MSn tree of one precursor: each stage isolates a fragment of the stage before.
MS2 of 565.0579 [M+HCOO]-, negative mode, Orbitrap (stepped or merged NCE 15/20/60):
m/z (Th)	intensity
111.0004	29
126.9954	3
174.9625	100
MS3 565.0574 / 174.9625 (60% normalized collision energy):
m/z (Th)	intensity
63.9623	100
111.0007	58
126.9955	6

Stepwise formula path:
C21H18ClF4N4O6S-, minus C15H14F4N4O4 gives C6H4ClO2S-
Formula	C20H17ClF4N4O4S
Smiles	NC(=O)C(CCC(F)(F)F)N(Cc1ccc(-c2ncon2)cc1F)S(=O)(=O)c1ccc(Cl)cc1
Name	Avagacestat
